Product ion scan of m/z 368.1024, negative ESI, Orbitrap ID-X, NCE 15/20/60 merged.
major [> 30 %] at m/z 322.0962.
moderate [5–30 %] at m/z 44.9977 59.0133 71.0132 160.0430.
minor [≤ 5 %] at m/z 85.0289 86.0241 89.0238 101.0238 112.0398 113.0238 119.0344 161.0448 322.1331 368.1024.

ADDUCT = [M+HCOO]-
NEUTRAL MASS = 323.1039
FORMULA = C12H21NO7S
NAME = Entadamide-a-beta-d-glucopyranoside
SMILES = CSC=CC(=O)NCCOC1OC(CO)C(O)C(O)C1O
